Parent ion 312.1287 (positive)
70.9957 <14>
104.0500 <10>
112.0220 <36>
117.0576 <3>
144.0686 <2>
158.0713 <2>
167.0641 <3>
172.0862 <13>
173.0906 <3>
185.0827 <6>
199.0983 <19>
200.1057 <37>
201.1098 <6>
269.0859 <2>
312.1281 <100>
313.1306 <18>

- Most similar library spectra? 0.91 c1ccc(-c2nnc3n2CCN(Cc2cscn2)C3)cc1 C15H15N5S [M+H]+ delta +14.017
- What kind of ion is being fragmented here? [M+H]+
- MONOISOTOPIC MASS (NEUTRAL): 311.1205
- Formula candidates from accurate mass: C13H18FN5OS (-0.6 ppm), C16H17N5S (+3.1 ppm), C12H17N5O5 (-5.0 ppm), C12H23ClFN3OS (-6.5 ppm), C13H23F2NOS2 (+8.1 ppm); 33 CHNOPSFCl formulas within 10 ppm
- Neutral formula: C16H17N5S
- Fragment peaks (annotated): 200.1057 C11H12N4+; 199.0983 C11H11N4+; 112.0220 C5H6NS+
- Identify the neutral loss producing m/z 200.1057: C5H6NS
- Report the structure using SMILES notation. Cc1nc(CN2CCn3c(nnc3-c3ccccc3)C2)cs1
- Instrument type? Bruker timsTOF Pro 2
- Which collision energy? stepped 20/40/60 eV
